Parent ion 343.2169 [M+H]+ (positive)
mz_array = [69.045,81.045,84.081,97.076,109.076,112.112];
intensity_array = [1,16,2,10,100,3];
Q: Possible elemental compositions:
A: C14H24F2N8 (+1.2 ppm), C16H30N4O2S (+2.0 ppm), C11H28F2N8S (-8.6 ppm); 29 CHNOPSFCl formulas within 10 ppm
Q: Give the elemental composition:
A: C16H30N4O2S
Q: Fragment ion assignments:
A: 112.112 C7H14N+; 109.076 C6H9N2+; 97.076 C5H9N2+; 81.045 C4H5N2+
Q: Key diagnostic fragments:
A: 84.081 = tetrahydropyridinium (piperidine type)
Q: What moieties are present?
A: secondary amine; sulfonamide; piperidine; imidazole
Q: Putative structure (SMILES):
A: CCC1CN(S(=O)(=O)C(C)C)CCC1NCc1nccn1CC
Q: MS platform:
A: Bruker timsTOF Pro 2
Q: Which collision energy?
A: 40 eV
Q: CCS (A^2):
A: 179.3
